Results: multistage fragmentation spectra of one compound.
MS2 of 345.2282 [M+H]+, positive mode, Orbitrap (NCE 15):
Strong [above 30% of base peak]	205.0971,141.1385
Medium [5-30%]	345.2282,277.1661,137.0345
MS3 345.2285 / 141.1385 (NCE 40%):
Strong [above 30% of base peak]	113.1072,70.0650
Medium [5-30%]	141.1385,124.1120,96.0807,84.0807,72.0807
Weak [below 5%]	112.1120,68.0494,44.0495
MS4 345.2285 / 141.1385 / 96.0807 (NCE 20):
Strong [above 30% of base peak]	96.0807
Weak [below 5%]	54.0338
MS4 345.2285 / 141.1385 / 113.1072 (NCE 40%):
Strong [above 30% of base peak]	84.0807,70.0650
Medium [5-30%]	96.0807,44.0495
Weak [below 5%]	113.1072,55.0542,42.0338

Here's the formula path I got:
C19H29N4O2+, minus C11H12N2O2 gives C8H17N2+, minus C2H7N gives C6H10N+
C19H29N4O2+, minus C11H12N2O2 gives C8H17N2+, minus C2H4 gives C6H13N2+
1. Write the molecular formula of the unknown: C19H28N4O2
2. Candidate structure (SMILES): O=C(Nc1ccc(OC2CCCC2)nc1)N1CCC(N2CCCC2)C1
